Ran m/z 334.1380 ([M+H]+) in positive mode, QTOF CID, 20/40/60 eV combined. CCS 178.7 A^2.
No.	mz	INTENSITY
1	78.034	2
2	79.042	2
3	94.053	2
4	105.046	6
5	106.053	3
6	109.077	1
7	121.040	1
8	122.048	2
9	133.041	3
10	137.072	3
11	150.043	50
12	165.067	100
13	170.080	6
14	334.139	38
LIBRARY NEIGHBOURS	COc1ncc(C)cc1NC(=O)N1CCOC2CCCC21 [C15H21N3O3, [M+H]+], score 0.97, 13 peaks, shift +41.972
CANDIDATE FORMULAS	C14H18F3N3O3 (+2.1 ppm), C12H20F5N3S (+2.7 ppm), C19H21ClFNO (+3.5 ppm), C9H19ClF3N7O (+4.7 ppm), C13H24N3O3PS (+9.4 ppm); 52 CHNOPSFCl formulas within 10 ppm
FORMULA	C14H18F3N3O3
PRECURSOR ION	C14H19F3N3O3+
FRAGMENTS	170.080 C6H11F3NO+, 106.053 C6H6N2+
SMILES	Cc1cnc(OC)c(NC(=O)N2CCC(O)(C(F)(F)F)CC2)c1
